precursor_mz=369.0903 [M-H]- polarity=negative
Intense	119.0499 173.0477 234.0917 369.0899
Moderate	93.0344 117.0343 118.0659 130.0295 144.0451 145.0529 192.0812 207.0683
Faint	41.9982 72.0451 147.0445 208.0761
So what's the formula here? C19H18N2O4S. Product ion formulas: 234.0917 C16H12NO-; 192.0812 C14H10N-; 145.0529 C9H7NO-; 144.0451 C9H6NO-; 118.0659 C8H8N-. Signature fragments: 41.9982 = cyanate. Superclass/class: Benzene and substituted derivatives / Benzenesulfonamides. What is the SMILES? CCC(=O)NS(=O)(=O)c1ccc(-c2c(-c3ccccc3)noc2C)cc1. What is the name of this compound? Parecoxib. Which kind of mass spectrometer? Orbitrap ID-X, MSn scans merged into one pseudo-MS2. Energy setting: stepped or merged NCE 20/40/45/60.
